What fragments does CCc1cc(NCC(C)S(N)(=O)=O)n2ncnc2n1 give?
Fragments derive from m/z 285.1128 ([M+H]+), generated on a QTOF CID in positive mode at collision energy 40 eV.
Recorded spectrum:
163.0856:999 123.0670:656 204.1249:488[C10H14N5+] 136.0751:165 162.0780:136[C7H8N5+] 177.1130:116 96.0553:101 149.0807:87[C7H9N4+] 285.1120:64[C10H17N6O2S+] 97.0636:44 122.0713:37 162.1030:32 135.0675:31[C6H7N4+] 189.1023:27 95.0346:26 108.0427:24 148.0736:20
CCS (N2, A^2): 161.3
